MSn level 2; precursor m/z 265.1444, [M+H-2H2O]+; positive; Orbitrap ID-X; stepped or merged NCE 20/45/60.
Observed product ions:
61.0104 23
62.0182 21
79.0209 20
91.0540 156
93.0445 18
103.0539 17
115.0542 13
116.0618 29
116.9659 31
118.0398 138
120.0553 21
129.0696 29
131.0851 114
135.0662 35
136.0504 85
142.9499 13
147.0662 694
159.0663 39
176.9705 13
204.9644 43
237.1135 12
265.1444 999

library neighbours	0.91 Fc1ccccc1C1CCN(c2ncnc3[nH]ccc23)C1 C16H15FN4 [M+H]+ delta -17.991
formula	C16H20N4O2
precursor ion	C16H17N4+
smiles	CCCn1c(NC(=O)C2CCCC(=O)N2)nc2ccccc21
